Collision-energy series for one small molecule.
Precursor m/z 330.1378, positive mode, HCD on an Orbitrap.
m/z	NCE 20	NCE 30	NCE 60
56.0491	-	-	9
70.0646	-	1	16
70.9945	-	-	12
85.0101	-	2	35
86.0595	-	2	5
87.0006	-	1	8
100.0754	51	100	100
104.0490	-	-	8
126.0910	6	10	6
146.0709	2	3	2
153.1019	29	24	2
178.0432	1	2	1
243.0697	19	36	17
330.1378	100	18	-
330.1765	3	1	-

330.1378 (C16H20N5OS+) is most intense at low collision energy but is overtaken by 100.0754 (C5H10NO+) at high collision energy.
ADDUCT: [M+H]+
FORMULA: C16H19N5OS
SMILES: c1ccc(-c2nnc3sc(CCCN4CCOCC4)nn23)cc1
